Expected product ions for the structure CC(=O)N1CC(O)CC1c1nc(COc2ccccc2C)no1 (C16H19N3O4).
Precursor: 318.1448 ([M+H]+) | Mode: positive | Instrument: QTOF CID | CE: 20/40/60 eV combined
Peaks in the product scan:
{[86.061]=100(C4H8NO+) [128.071]=50(C6H10NO2+) [156.066]=23 [146.061]=12 [163.087]=8(C9H11N2O+) [91.055]=6(C7H7+) [318.143]=4 [148.065]=4(C8H8N2O+) [121.067]=3(C8H9O+) [134.062]=3 [68.049]=3(C4H6N+) [116.050]=2}
Collision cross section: 243.7
